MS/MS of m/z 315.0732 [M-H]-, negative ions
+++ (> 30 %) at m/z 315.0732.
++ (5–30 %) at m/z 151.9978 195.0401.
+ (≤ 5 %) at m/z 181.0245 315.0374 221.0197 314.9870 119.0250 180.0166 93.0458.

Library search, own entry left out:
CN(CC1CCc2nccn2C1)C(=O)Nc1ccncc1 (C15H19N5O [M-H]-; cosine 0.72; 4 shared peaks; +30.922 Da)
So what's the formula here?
C15H13FN4OS
SMILES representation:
CN(CC(=O)Nc1cccnc1)c1nc2c(F)cccc2s1
MS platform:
Orbitrap ID-X
CE:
20% (normalized)
